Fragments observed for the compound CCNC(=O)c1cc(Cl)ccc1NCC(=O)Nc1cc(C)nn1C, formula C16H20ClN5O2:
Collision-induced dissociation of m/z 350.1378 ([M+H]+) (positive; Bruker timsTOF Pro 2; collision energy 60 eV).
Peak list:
strong (>30%): 111.0003 [C6H4Cl+] 166.0061 [C8H5ClNO+]
medium (5-30%): 102.0345 [C7H4N+] 112.0877 [C5H10N3+] 138.0112 [C7H5ClN+] 138.0670 [C6H8N3O+]
Ion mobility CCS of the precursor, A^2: 185.8
